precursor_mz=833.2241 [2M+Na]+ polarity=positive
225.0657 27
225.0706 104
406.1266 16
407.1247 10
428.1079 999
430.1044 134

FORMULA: C19H23N3O3S2
RDBE: 10
GROUPS: amide, aniline nitrogen, sulfonamide, benzene ring, pyrrolidine, thiophene
SMILES: CC1Cc2cc(S(N)(=O)=O)ccc2N1CC(=O)N1CCCC1c1cccs1
NAME: 2-methyl-1-{2-oxo-2-[2-(thiophen-2-yl)pyrrolidin-1-yl]ethyl}-2,3-dihydro-1H-indole-5-sulfonamide
INSTRUMENT: Bruker timsTOF Pro 2
COLLISION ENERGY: 60 eV
CCS: 264.8
